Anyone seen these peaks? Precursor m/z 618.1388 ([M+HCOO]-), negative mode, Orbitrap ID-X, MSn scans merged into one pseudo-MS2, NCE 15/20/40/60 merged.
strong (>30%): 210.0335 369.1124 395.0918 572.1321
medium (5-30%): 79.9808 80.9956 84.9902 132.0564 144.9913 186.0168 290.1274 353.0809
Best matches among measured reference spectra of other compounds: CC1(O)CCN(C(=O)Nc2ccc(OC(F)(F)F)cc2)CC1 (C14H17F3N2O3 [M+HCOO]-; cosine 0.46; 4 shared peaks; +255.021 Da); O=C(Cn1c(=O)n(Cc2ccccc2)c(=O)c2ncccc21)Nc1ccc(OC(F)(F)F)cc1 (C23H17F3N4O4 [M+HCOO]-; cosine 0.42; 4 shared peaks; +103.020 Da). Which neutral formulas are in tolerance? C25H22F3N7O4S (0.0 ppm), C23H33ClN5O4PS2 (+1.0 ppm), C19H34Cl2FNO13 (+2.6 ppm), C17H35ClF2N5O6PS2 (-3.0 ppm); 338 CHNOPSFCl formulas within 5 ppm. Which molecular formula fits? C25H22F3N7O4S. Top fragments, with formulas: 572.1321 C25H21F3N7O4S-, 132.0564 C7H6N3-, 84.9902 CF3O-. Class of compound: Organic nitrogen compounds > Organonitrogen compounds > Amines. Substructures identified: aniline nitrogen, sulfonamide, urea, benzene ring, pyrimidine, trifluoromethyl. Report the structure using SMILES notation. CN(c1ccc(NC(=O)Nc2ccc(OC(F)(F)F)cc2)cc1)c1ccnc(Nc2cccc(S(N)(=O)=O)c2)n1.
